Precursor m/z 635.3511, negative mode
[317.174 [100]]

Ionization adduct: [2M-H]-. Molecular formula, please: C15H22N6O2. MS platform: Bruker timsTOF Pro 2. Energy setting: 20 eV.
